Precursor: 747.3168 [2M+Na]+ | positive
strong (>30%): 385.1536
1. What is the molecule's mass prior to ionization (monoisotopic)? 362.1630
2. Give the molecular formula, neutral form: C22H22N2O3
3. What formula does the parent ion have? C44H44N4NaO6+
4. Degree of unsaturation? 13
5. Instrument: Bruker timsTOF Pro 2
6. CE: 40 eV
7. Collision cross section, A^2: 269.5
